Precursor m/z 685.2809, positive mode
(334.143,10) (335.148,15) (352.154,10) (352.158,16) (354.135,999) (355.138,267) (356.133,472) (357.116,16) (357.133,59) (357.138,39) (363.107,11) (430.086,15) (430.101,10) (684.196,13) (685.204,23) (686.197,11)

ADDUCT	[2M+Na]+
FORMULA	C18H22ClN3O
INSTRUMENT	Bruker timsTOF Pro 2
COLLISION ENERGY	20 eV
CCS	242.5
